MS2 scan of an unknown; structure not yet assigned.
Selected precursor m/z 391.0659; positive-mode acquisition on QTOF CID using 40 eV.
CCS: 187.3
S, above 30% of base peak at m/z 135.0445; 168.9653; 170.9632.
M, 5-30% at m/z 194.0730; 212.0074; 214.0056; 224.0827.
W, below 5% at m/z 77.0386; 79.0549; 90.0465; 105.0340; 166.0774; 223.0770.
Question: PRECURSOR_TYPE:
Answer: [M+H]+
Question: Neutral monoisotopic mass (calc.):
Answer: 390.0579
Question: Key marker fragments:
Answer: 135.0445 = methylenedioxybenzyl or methoxybenzoyl; 77.0386 = phenyl
Question: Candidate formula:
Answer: C18H19BrN2O3
Question: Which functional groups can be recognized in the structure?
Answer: amide; tertiary amine; benzene ring; aryl bromide
Question: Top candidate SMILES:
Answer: CN(CC(=O)NCc1ccc2c(c1)OCO2)Cc1ccc(Br)cc1
